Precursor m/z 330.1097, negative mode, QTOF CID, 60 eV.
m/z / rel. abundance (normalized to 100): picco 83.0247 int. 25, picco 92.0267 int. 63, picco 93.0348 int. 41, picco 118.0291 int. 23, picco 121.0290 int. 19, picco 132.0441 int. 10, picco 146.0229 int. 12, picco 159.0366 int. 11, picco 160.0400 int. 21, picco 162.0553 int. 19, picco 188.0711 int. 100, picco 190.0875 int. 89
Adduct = [M-H]-
Formula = C16H17N3O5
Smiles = Cc1nc(COc2cccc(C(=O)N3CCCC3C(=O)O)c2)no1
